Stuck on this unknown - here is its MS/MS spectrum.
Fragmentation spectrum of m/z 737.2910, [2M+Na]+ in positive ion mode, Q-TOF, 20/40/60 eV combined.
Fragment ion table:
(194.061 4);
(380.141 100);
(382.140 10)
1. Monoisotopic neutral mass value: 357.1511
2. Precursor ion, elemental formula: C38H46N6NaO4S2+
3. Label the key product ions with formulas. 380.141 C19H23N3NaO2S+; 194.061 C8H13NNaOS+
4. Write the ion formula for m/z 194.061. C8H13NNaOS+
5. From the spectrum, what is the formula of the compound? C19H23N3O2S
6. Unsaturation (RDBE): 10
7. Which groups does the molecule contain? amide, thioether, benzene ring, piperidine, pyrimidine
8. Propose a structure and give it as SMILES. C=CCn1c(SCC(=O)N2CCCC(C)C2)nc2ccccc2c1=O
9. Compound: 2-{[2-(3-methylpiperidin-1-yl)-2-oxoethyl]sulfanyl}-3-(prop-2-en-1-yl)-3,4-dihydroquinazolin-4-one
